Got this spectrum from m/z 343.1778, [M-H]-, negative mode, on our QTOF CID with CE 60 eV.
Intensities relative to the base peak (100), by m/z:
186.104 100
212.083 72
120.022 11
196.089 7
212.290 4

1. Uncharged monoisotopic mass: 344.1848
2. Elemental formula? C18H24N4O3
3. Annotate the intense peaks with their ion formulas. 212.083 C12H10N3O-, 196.089 C12H10N3-, 186.104 C11H12N3-
4. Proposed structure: COC(=O)NC(C(=O)Nc1cc(-c2cc(C)cc(C)c2)n[nH]1)C(C)C
